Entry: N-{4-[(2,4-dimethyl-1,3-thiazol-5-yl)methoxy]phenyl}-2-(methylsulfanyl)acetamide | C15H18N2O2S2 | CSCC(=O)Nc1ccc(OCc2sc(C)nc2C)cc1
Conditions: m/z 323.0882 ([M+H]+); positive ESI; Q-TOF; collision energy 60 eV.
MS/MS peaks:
126.0377 ... 100 "C6H8NS+"
127.0457 ... 64 "C6H9NS+"
85.0118 ... 23
70.9963 ... 8 "C3H3S+"
94.0658 ... 4 "C6H8N+"
112.0222 ... 3 "C5H6NS+"
CCS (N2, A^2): 175.6
